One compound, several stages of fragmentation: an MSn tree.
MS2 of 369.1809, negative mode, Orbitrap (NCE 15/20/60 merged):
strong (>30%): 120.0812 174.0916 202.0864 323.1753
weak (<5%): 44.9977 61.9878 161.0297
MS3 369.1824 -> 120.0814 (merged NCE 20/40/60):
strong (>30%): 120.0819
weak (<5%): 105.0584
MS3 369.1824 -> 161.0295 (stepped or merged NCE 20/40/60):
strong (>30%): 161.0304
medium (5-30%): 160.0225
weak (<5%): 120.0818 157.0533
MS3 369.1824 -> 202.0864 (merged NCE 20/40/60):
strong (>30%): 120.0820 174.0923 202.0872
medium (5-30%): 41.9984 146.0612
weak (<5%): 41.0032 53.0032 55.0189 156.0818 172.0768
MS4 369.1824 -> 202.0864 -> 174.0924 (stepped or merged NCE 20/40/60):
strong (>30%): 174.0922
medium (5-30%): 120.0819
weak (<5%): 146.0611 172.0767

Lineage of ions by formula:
C21H25N2O4- -(C13H15NO4)-> C8H10N-
C21H25N2O4- -(C9H13NO2)-> C12H12NO2- -(CO)-> C11H12NO-
1. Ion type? [M+HCOO]-
2. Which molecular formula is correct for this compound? C20H24N2O2
3. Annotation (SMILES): Cc1cc(C)cc(NC(=O)CCC(=O)Nc2cc(C)cc(C)c2)c1
